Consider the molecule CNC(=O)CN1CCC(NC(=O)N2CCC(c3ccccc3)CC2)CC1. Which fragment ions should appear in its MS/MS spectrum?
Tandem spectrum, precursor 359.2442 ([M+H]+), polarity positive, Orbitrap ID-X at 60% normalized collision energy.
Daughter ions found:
44.049 [7%] C2H6N+,
84.080 [3%] C5H10N+,
91.054 [11%] C7H7+,
96.080 [9%] C6H10N+,
117.070 [8%] C9H9+,
139.086 [100%] C7H11N2O+,
145.101 [11%] C11H13+,
162.128 [6%] C11H16N+,
188.107 [3%] C12H14NO+,
198.124 [2%] C9H16N3O2+
